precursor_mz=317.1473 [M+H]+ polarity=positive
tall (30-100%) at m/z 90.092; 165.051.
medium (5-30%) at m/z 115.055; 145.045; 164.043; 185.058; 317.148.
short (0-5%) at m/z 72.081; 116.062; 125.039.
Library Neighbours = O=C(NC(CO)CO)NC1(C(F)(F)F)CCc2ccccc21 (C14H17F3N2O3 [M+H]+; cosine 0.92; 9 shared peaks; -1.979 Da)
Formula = C15H19F3N2O2
Fragments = 185.058 C10H8F3+; 165.051 C10H7F2+; 164.043 C10H6F2+; 145.045 C10H6F+; 90.092 C4H12NO+
Rdbe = 6
Smiles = c1ccc2c(c1)CCC2(NC(=O)NC(CC)CO)C(F)(F)F
Instrument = Bruker timsTOF Pro 2
Collision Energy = 20/40/60 eV combined
Ccs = 163.7
